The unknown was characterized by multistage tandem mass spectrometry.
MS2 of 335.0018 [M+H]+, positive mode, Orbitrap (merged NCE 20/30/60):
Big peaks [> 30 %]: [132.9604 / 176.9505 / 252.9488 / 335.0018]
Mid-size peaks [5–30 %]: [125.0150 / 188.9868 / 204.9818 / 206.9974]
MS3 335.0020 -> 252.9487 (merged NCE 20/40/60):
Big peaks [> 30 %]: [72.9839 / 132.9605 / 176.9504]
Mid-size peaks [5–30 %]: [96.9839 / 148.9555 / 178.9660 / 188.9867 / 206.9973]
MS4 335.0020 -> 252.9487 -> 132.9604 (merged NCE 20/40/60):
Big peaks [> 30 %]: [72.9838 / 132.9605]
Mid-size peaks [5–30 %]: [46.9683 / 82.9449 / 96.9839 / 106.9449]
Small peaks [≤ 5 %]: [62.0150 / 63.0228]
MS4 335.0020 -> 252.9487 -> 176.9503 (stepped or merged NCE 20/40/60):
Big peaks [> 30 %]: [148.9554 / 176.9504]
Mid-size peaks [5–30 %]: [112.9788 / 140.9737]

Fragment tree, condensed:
C12H13Cl2N2O3S+ -(C4H6N2)-> C8H7Cl2O3S+ -(C3H4O3S)-> C5H3Cl2+
Formula	C12H12Cl2N2O3S
Smiles	CCOc1cc(Cl)c(S(=O)(=O)n2ccnc2C)cc1Cl
